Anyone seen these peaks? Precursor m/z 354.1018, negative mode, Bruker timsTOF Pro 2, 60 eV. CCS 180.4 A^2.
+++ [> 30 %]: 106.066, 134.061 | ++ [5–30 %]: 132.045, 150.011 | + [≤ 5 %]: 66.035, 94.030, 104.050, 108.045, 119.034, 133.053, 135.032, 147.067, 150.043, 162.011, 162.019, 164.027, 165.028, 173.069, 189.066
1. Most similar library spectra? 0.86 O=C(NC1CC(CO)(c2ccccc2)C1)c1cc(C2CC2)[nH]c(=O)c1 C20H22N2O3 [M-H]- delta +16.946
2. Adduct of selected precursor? [M-H]-
3. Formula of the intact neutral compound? C19H18ClN3O2
4. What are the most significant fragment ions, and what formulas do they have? 134.061 C8H8NO-; 132.045 C8H6NO-; 106.066 C7H8N-
5. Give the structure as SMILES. O=C(NCCc1c[nH]c2c(Cl)cccc12)c1cc(C2CC2)[nH]c(=O)c1
